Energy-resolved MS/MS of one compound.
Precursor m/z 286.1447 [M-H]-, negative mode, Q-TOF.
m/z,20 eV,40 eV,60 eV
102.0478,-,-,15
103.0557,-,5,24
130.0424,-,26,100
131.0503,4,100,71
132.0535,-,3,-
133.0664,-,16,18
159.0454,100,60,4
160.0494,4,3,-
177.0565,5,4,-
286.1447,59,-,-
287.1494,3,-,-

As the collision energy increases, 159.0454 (C10H7O2-) gives way to 130.0424 (C9H6O-) as the dominant ion.
Question: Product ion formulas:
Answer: 159.0454 C10H7O2-; 133.0664 C9H9O-; 131.0503 C9H7O-; 130.0424 C9H6O-; 103.0557 C8H7-; 102.0478 C8H6-
Question: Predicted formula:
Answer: C17H21NO3
Question: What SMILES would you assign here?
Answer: O=C(C1CCc2cccc(O)c21)N1CCCC2CC21CO
Question: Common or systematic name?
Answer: rac-3-[(1R,6S)-1-(hydroxymethyl)-2-azabicyclo[4.1.0]heptane-2-carbonyl]-2,3-dihydro-1H-inden-4-ol
